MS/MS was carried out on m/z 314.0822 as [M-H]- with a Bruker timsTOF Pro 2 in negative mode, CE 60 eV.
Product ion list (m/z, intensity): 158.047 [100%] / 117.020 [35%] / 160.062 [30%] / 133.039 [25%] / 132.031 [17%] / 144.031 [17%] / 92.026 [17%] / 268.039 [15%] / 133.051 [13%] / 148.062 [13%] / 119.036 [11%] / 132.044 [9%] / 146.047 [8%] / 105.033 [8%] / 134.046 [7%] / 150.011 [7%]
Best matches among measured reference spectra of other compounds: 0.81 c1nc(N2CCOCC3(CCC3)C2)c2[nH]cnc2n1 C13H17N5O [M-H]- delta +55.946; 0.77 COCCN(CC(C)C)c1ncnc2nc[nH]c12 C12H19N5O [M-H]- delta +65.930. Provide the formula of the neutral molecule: C15H14ClN5O. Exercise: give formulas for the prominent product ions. 160.062 C7H6N5-; 158.047 C7H4N5-; 117.020 C5HN4-. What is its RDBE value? 11. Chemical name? 2-(4-chlorophenyl)-4-{1H-pyrazolo[3,4-d]pyrimidin-4-yl}morpholine. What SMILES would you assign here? Clc1ccc(C2CN(c3ncnc4[nH]ncc34)CCO2)cc1.
